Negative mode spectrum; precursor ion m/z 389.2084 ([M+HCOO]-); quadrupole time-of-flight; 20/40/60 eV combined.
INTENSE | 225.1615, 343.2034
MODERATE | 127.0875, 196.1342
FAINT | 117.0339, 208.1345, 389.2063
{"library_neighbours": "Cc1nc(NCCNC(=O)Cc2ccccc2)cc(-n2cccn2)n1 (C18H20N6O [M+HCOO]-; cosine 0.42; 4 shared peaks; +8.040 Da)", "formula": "C20H28N2O3", "fragments": "343.2034 C20H27N2O3-; 225.1615 C12H21N2O2-; 196.1342 C11H18NO2-; 127.0875 C6H11N2O-", "neutral_losses": "CH2O2 (formic acid from the adduct) to 343.2034", "smiles": "O=C(NCC1CCCC1O)C1CCCN(C(=O)Cc2ccccc2)C1"}
